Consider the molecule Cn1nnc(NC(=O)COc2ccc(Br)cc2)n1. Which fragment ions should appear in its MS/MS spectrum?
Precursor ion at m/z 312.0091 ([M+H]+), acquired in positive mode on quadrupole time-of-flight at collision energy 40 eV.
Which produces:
peak_mz, Relative, label
99.0547, 100.0, 
154.9498, 95.7, C6H4Br+
140.0573, 61.2, C4H6N5O+
78.0466, 57.9, C6H6+
112.0627, 54.5, C3H6N5+
184.9589, 47.5, C7H6BrO+
77.0386, 27.1, C6H5+
84.0555, 25.9, 
156.9644, 25.5, C6H6Br+
Collision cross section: 164.5
